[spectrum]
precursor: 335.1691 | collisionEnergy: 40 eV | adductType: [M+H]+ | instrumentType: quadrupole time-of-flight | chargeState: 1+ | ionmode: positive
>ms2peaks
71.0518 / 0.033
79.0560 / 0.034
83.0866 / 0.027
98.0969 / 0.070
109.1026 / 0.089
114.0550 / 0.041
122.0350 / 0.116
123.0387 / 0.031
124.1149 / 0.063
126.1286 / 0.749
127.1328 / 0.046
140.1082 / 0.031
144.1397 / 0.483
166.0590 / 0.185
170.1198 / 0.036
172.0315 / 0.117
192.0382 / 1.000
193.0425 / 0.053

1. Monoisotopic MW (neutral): 334.1617
2. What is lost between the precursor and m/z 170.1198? C5H6F3N3
3. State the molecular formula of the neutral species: C14H21F3N4O2
4. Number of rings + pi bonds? 5
5. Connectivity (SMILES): C1CN(C(=O)Nc2ccn(CC(F)(F)F)n2)CC(CC)(CO)C1
6. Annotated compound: 3-ethyl-3-(hydroxymethyl)-N-[1-(2,2,2-trifluoroethyl)-1H-pyrazol-3-yl]piperidine-1-carboxamide
